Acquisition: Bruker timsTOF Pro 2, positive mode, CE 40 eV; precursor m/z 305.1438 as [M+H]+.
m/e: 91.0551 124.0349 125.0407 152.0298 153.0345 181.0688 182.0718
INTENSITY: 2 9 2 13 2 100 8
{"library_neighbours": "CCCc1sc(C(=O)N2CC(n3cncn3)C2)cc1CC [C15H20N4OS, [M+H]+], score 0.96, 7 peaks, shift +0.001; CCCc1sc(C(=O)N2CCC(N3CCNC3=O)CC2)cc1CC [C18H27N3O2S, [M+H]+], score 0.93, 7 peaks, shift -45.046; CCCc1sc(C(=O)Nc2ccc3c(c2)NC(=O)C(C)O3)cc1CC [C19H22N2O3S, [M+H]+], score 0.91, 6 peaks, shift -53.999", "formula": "C15H20N4OS", "fragments": "181.0688 C10H13OS+; 124.0349 C7H8S+", "rdbe": "8", "smiles": "CCCc1sc(C(=O)NCc2nccc(N)n2)cc1CC", "name": "N-[(4-aminopyrimidin-2-yl)methyl]-4-ethyl-5-propylthiophene-2-carboxamide"}
